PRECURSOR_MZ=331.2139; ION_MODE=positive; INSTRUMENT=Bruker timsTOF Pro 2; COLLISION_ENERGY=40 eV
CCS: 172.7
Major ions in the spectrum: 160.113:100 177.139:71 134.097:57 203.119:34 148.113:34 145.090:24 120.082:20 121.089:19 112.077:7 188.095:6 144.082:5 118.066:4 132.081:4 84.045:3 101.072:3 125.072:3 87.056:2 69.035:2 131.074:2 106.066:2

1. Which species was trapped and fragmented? [M+H]+
2. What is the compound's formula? C18H26N4O2
3. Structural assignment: CC1CN(C)c2ccccc2CN1C(=O)NCCNC(=O)C1CC1
